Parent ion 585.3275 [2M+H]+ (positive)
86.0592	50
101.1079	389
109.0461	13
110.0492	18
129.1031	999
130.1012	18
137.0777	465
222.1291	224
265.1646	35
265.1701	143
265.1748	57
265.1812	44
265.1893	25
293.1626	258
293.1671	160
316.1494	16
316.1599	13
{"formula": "C16H21FN2O2", "precursor_ion": "C32H43F2N4O4+", "groups": "amide, lactam, benzene ring, aryl fluoride", "smiles": "CCC(C(=O)N1CCCNC(=O)C1C)c1ccc(F)cc1", "instrument": "Bruker timsTOF Pro 2", "collision_energy": "40 eV", "ccs": "235.8"}
